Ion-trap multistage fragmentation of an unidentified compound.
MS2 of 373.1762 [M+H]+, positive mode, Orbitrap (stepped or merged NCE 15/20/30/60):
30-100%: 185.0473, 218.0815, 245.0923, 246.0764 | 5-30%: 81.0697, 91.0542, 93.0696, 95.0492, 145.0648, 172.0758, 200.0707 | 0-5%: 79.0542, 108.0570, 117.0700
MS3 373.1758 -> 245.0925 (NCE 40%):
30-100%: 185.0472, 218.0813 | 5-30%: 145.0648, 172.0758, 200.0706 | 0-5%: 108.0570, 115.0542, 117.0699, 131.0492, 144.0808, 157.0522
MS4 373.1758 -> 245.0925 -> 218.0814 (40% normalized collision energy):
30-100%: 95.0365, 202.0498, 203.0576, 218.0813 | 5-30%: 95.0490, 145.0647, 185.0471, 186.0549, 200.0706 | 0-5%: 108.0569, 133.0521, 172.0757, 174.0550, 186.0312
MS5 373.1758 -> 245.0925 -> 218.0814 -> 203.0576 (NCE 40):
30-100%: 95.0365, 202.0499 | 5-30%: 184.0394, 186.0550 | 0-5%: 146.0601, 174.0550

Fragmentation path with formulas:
C20H25N2O5+ -(C7H12O2)-> C13H13N2O3+ -(CHN)-> C12H12NO3+ -(CH3)-> C11H9NO3+
1. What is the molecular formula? C20H24N2O5
2. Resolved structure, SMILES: COc1cccc(Oc2ccc(C(=O)NC3(CCO)CCOCC3)nc2)c1
3. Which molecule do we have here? N-[4-(2-hydroxyethyl)oxan-4-yl]-5-(3-methoxyphenoxy)pyridine-2-carboxamide
